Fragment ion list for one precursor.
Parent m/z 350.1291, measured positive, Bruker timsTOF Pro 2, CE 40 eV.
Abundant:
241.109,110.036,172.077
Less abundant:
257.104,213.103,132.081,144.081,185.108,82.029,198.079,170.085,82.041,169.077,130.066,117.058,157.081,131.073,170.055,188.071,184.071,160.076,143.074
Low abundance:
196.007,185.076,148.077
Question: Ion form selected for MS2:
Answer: [M+H]+
Question: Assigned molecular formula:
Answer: C15H19N5O3S
Question: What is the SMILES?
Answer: CN(C)S(=O)(=O)c1ccc2c(c1)CCCN2C(=O)c1cnnn1C
Question: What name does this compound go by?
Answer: N,N-dimethyl-1-(1-methyl-1H-1,2,3-triazole-5-carbonyl)-1,2,3,4-tetrahydroquinoline-6-sulfonamide
